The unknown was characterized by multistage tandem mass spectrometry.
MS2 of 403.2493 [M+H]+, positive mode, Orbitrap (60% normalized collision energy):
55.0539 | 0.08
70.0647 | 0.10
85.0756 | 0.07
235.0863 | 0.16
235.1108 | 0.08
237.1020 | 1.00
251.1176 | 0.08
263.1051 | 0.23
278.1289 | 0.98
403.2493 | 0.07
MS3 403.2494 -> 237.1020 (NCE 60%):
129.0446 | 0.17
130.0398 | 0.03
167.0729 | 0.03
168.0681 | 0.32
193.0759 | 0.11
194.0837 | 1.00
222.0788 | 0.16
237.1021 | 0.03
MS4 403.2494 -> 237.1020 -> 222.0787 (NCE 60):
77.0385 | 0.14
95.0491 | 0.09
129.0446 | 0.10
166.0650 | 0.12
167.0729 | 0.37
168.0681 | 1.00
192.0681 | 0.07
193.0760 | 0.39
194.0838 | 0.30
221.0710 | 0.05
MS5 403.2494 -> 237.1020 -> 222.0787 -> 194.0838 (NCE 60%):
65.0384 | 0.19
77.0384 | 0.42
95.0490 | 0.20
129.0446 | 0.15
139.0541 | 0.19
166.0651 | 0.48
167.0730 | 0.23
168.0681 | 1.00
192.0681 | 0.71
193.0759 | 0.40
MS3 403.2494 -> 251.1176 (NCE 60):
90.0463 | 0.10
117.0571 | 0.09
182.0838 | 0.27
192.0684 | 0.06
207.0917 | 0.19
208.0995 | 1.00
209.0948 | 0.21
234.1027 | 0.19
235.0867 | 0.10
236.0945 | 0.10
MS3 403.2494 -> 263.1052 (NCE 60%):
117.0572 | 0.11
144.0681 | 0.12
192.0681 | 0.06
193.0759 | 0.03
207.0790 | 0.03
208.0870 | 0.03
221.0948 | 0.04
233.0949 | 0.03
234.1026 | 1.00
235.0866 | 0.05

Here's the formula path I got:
C25H31N4O+ -(C10H18N2)-> C15H13N2O+ -(CH3)-> C14H10N2O+ -(CO)-> C13H10N2+
C25H31N4O+ -(C9H18N)-> C16H13N3O+
Formula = C25H30N4O
Smiles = C1CCCCC1N1CCN(c2nc(-c3ccc(OC)cc3)nc3ccccc23)CC1
Name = 4-(4-cyclohexylpiperazin-1-yl)-2-(4-methoxyphenyl)quinazoline
